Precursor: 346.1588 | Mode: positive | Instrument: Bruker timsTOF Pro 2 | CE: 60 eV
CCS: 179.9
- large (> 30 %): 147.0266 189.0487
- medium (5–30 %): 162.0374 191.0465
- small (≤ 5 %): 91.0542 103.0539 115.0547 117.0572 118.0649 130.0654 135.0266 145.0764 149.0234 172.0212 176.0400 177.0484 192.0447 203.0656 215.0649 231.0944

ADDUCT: [M+H]+
FORMULA: C18H23N3O2S
SMILES: CCC(=O)Nc1nc(-c2ccc(CCC(C)NC(C)=O)cc2)cs1
